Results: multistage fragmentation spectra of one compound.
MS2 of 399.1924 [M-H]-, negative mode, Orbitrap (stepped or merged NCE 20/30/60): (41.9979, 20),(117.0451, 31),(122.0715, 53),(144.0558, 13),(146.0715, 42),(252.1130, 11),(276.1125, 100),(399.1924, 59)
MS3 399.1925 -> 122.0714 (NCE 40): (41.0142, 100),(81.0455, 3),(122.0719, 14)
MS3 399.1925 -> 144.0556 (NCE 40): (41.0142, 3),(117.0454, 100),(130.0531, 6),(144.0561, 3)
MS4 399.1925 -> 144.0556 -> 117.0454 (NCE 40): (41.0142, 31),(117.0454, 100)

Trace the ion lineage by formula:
C23H23N6O- -(C17H15N3O)-> C6H8N3-
C23H23N6O- -(C15H17N3O)-> C8H6N3- -(CHN)-> C7H5N2-
- Suggest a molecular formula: C23H24N6O
- Enter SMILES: Cc1cc(C)nc(NC(Cc2ccccc2)C(=O)NCc2nc3ccccc3[nH]2)n1
